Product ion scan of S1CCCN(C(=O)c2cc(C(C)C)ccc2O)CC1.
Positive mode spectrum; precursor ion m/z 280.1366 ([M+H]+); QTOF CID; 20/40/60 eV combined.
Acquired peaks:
Peak,m/z (Th),Rel. Int. (%)
1,77.0385,4
2,79.0542,4
3,90.0372,4
4,91.0544,11
5,105.0699,2
6,107.0494,7
7,115.0545,4
8,118.0690,57
9,120.0606,7
10,163.0761,100
11,280.1370,5
Ion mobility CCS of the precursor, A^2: 165.5
